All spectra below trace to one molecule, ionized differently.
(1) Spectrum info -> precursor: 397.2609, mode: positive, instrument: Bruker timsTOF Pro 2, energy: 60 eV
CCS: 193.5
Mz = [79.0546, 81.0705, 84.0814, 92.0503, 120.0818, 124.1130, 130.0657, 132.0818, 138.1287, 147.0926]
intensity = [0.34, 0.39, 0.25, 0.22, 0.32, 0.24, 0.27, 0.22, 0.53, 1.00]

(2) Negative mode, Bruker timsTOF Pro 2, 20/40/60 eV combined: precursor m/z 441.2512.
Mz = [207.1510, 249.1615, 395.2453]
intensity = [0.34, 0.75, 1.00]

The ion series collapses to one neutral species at 396.2536 from 397.2609 as [M+H]+; 396.2530 from 441.2512 as [M+HCOO]-.
Formula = C23H32N4O2
Fragments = from the [M+H]+ precursor, 147.0926 C9H11N2+; 138.1287 C9H16N+; 120.0818 C8H10N+; 81.0705 C6H9+; 79.0546 C6H7+
Smiles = O=C(NCC1CCCCN1C1CC1)C1CCC(=O)N(C2CC2)C1c1ccncc1
Name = (2S,3S)-1-cyclopropyl-N-[(1-cyclopropylpiperidin-2-yl)methyl]-6-oxo-2-(pyridin-4-yl)piperidine-3-carboxamide
